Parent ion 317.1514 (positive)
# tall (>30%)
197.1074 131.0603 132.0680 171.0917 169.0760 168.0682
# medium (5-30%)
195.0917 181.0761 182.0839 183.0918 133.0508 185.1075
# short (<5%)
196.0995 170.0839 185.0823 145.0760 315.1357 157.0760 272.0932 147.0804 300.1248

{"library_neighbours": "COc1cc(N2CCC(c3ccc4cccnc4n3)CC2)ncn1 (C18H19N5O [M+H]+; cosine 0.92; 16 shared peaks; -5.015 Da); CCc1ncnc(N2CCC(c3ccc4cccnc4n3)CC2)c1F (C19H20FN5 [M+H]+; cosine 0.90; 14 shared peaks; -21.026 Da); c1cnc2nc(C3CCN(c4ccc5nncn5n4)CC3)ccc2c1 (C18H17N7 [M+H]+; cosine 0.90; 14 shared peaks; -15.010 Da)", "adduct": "[M+H]+", "candidate_formulas": "C18H16N6 (+1.5 ppm), C14H21FN2O5 (+2.1 ppm), C9H25ClN6O2S (-2.2 ppm), C10H20N8O2S (+3.6 ppm), C17H26ClFS (+4.3 ppm); 26 CHNOPSFCl formulas within 5 ppm", "formula": "C18H16N6", "groups": "nitrile; pyridine; piperidine; pyrimidine", "smiles": "c1cc(C2CCN(c3nccc(C#N)n3)CC2)nc2ncccc12", "name": "2-[4-(1,8-naphthyridin-2-yl)piperidin-1-yl]pyrimidine-4-carbonitrile", "instrument": "Orbitrap ID-X", "collision_energy": "NCE 60"}
